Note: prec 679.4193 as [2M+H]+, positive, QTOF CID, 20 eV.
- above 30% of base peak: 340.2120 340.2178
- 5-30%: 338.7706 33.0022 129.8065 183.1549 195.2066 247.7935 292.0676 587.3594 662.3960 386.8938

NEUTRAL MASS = 339.2059
FORMULA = C19H25N5O
PRECURSOR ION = C38H51N10O2+
RDBE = 10
SMILES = O=C(c1ccccc1)N1CCCC(c2cc(N3CCNCC3)[nH]n2)C1
NAME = 1-[3-(1-benzoylpiperidin-3-yl)-1H-pyrazol-5-yl]piperazine
